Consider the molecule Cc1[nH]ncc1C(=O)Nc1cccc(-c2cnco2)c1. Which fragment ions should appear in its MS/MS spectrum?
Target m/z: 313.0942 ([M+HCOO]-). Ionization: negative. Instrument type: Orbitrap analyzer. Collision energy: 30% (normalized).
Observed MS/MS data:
tall (above 30% of base peak):
267.089	81.045
medium (5-30%):
159.056
